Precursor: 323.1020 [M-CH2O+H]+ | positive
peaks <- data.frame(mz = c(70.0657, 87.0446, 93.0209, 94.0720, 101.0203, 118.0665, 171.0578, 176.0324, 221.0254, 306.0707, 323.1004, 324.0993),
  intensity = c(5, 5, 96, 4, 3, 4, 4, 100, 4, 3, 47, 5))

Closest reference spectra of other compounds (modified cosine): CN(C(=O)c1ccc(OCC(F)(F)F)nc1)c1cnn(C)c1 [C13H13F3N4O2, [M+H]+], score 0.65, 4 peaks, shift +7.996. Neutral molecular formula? C14H19F3N2O3S. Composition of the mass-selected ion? C13H18F3N2O2S+. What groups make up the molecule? sulfonamide; pyridine; trifluoromethyl. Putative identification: N-cyclohexyl-N-methyl-6-(2,2,2-trifluoroethoxy)pyridine-3-sulfonamide. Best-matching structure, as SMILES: CN(C1CCCCC1)S(=O)(=O)c1ccc(OCC(F)(F)F)nc1. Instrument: Bruker timsTOF Pro 2. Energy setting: 20/40/60 eV combined. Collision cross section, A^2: 173.2.
